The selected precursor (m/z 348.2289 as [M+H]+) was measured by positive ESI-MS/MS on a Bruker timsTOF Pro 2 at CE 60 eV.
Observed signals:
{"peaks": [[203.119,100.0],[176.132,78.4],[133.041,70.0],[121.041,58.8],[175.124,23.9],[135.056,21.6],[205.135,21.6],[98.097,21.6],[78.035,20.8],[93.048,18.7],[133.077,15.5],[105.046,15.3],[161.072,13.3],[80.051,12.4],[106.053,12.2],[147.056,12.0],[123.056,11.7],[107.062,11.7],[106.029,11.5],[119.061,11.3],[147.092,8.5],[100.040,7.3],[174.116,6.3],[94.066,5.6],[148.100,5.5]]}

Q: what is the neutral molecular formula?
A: C19H29N3O3
Q: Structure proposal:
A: COCC1CC(OC)CN1C(=O)c1ccc(N2CCCCCC2)nc1
